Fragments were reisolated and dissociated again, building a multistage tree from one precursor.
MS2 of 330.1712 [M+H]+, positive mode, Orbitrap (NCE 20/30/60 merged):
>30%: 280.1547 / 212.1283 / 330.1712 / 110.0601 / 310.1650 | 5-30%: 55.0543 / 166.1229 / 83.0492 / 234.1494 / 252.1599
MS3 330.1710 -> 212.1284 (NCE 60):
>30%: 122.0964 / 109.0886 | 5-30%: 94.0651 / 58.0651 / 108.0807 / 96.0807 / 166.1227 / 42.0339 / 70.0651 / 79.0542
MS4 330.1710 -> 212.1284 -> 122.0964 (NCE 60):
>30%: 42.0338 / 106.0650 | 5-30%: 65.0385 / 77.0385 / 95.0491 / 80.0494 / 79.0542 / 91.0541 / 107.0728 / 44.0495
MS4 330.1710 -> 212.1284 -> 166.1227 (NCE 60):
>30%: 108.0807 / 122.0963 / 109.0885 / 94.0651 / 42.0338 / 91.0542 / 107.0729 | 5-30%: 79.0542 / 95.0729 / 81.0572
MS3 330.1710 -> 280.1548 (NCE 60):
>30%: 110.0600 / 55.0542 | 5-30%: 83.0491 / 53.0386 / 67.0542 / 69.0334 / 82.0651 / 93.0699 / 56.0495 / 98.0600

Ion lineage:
C16H25FNO5+ -(C5H7FO2)-> C11H18NO3+ -(C3H6O3)-> C8H12N+
C16H25FNO5+ -(C5H7FO2)-> C11H18NO3+ -(CH2O2)-> C10H16NO+
C16H25FNO5+ -(CH3FO)-> C15H22NO4+
Molecular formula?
C16H24FNO5
Structure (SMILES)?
O=C(O)C1CCC(C2CCN(C(=O)C3(F)CCOCC3)CC2)O1
